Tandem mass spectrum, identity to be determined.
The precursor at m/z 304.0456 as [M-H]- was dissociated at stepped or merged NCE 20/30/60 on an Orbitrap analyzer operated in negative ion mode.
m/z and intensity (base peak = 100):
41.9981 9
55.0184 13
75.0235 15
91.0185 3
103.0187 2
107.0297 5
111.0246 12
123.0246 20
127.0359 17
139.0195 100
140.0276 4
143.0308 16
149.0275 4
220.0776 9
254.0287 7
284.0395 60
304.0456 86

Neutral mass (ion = [M-H]-): 304.0456 + 1.0073 = 305.0529 Da.
Entry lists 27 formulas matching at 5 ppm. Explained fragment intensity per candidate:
C12H13F2NO4S -1.5 ppm, 100%
C15H12FNO3S +2.2 ppm, 89%
C10H7F4N5O2 -2.3 ppm, 97%
C11H11F3N3O2P -4.0 ppm, 97%
C12H11ClF3N3O -4.6 ppm, 97%
Scoring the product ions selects C12H13F2NO4S (mass error -1.5 ppm, RDBE 6).
Explained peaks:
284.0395 C12H11FNO4S-, loss of hydrogen fluoride (FH)
254.0287 C11H9FNO3S-, loss of CH3FO
127.0359 C7H5F2-, loss of C5H7NO4S
107.0297 C7H4F-, loss of C5H8FNO4S
55.0184 C3H3O-, loss of C9H9F2NO3S
41.9981 CNO-, loss of C11H12F2O3S; cyanate
Structure: Cc1cc(F)c(S(=O)(=O)NC(=O)C2(C)COC2)cc1F (C12H13F2NO4S).
